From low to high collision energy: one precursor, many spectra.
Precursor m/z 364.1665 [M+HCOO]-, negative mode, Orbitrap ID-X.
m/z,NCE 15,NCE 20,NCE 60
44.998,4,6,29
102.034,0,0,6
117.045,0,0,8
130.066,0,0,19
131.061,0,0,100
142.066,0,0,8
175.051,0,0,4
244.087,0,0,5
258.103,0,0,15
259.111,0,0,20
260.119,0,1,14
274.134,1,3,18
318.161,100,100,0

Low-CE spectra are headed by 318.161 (C20H20N3O-); high-CE spectra are headed by 131.061 (C8H7N2-).
1. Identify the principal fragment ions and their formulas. 318.161 C20H20N3O-, 274.134 C18H16N3-, 260.119 C17H14N3-, 258.103 C17H12N3-, 131.061 C8H7N2-, 130.066 C9H8N-
2. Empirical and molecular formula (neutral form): C20H21N3O
3. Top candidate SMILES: Cc1[nH]c2ccccc2c1Cc1nc2ccccc2n1CC(C)O
